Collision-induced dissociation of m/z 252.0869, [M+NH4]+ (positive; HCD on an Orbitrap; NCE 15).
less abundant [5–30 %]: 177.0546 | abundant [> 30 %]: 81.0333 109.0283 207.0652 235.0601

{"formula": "C12H10O5", "class": "Organooxygen compounds", "groups": "aldehyde; furan", "smiles": "O=Cc1ccc(COCc2ccc(C=O)o2)o1", "name": "Cirsiumaldehyde"}
